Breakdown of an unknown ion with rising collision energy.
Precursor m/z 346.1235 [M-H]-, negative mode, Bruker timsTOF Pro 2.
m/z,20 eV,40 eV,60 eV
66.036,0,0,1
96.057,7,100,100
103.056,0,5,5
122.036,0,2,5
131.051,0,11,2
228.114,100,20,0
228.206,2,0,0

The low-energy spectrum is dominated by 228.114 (C13H14N3O-), the high-energy spectrum by 96.057 (C4H6N3-).
Neutral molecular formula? C17H21N3O3S
What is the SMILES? Cc1cc(NC(=O)CCc2ccccc2)n(C2CCS(=O)(=O)C2)n1
